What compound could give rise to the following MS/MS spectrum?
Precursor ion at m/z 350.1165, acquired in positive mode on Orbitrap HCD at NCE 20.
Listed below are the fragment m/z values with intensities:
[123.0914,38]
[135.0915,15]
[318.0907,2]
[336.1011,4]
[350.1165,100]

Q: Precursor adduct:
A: [M+H]+
Q: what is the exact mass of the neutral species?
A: 349.1096
Q: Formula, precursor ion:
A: C16H20N3O4S+
Q: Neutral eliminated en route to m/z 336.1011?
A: CH2
Q: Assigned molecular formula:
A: C16H19N3O4S
Q: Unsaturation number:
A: 9
Q: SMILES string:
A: COC(=O)c1ccc(S(=O)(=O)NCc2cnn3c2CCCC3)cc1
